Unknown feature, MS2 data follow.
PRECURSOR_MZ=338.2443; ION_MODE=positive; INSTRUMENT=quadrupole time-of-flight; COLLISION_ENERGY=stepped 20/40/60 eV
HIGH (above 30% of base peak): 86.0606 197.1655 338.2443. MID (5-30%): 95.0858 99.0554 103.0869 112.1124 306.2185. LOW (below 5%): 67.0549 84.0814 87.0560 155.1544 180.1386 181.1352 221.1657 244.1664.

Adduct [M+H]+ -> M = 338.2443 - 1.0073 = 337.2370 Da
Of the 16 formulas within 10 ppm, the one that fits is C18H31N3O3 (+1.4 ppm, RDBE 5).
Explained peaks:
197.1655 C11H21N2O+, loss of C7H11NO2
112.1124 C7H14N+, loss of C11H18N2O3
103.0869 C4H11N2O+, loss of C14H21NO2
95.0858 C7H11+, loss of C11H21N3O3
86.0606 C4H8NO+, loss of C14H24N2O2
Matched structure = 1-acetyl-N-[(1R,2R)-2-methoxycyclopentyl]-1,4-diazaspiro[5.5]undecane-4-carboxamide, C18H31N3O3, COC1CCCC1NC(=O)N1CCN(C(C)=O)C2(CCCCC2)C1
